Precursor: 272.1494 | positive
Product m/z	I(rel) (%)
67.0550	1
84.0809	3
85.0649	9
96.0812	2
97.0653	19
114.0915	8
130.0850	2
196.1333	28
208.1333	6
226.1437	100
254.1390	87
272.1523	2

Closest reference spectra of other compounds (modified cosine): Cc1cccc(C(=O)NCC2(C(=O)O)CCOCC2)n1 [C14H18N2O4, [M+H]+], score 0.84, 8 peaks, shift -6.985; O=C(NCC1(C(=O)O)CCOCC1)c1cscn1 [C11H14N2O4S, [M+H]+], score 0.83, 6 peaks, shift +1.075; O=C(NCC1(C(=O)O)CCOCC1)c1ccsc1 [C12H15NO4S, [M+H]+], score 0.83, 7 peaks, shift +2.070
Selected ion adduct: [M+H]+
If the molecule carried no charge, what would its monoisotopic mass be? 271.1420
Molecular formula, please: C13H21NO5
Identify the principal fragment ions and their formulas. 254.1390 C13H20NO4+; 226.1437 C12H20NO3+; 196.1333 C11H18NO2+
Neutral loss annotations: H2O (water) to 254.1390; CH2O2 (formic acid (or H2O + CO)) to 226.1437
Translate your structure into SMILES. O=C(NCC1(C(=O)O)CCOCC1)C1CCCCO1
Putative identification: 4-{[(oxan-2-yl)formamido]methyl}oxane-4-carboxylic acid
Instrument: Bruker timsTOF Pro 2
Which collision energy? 20 eV
Collision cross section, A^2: 237.7
